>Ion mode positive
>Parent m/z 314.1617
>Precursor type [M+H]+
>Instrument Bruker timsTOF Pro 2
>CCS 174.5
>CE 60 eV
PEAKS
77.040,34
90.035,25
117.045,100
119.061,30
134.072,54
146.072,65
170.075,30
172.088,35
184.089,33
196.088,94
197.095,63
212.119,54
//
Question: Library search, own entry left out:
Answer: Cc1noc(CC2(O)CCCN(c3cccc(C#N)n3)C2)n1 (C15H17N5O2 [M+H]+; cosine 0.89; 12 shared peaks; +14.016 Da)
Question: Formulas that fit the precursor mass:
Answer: C8H21ClFN9O (+0.8 ppm), C16H19N5O2 (+1.8 ppm), C12H24FNO7 (+2.4 ppm), C11H17F2N9 (-9.8 ppm); 28 CHNOPSFCl formulas within 10 ppm
Question: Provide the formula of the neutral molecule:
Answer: C16H19N5O2
Question: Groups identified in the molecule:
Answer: alcohol, nitrile, pyridine, piperidine
Question: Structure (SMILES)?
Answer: Cc1noc(CC2(O)CCCN(c3nccc(C)c3C#N)C2)n1
